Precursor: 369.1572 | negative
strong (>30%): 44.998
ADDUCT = [M+HCOO]-
NEUTRAL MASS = 324.1586
CANDIDATE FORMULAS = C18H20N4O2 (+1.1 ppm), C10H21F5N4O2 (+1.6 ppm), C12H26Cl2N6 (-1.9 ppm), C15H24ClF3N2 (+3.0 ppm), C16H25N2O3P (-4.0 ppm); 16 CHNOPSFCl formulas within 5 ppm
FORMULA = C18H20N4O2
PRECURSOR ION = C19H21N4O4-
SMILES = c1nncn1NCc1ccc(OCCc2ccccc2)c(OC)c1
INSTRUMENT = Orbitrap ID-X
COLLISION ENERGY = NCE 15
